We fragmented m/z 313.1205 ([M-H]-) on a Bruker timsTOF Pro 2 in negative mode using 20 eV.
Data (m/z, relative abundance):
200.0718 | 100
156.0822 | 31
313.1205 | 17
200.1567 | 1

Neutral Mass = 314.1267
Precursor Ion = C17H17N2O4-
Fragments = 156.0822 C11H10N-
Formula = C17H18N2O4
Rdbe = 10
Groups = carboxylic acid; amide; benzene ring; morpholine
Smiles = Cn1c(C(=O)N2CCOCC2C(=O)O)ccc1-c1ccccc1
Name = 4-(1-methyl-5-phenyl-1H-pyrrole-2-carbonyl)morpholine-3-carboxylic acid
